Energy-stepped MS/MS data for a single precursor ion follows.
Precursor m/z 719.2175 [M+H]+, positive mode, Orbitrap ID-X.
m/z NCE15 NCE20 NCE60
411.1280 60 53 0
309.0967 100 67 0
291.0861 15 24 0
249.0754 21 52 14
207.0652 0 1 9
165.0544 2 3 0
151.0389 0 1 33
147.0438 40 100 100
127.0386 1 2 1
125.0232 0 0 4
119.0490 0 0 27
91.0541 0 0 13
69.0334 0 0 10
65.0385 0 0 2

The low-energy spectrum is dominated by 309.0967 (C15H17O7+), the high-energy spectrum by 147.0438 (C9H7O2+).
FORMULA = C34H38O17
SMILES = COc1cc(-c2c(C)cc(OC3OC(CO)C(O)C(O)C3O)cc2OC2OC(CO)C(O)C(O)C2OC(=O)C=Cc2ccc(O)cc2)oc(=O)c1
NAME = Aloenin B
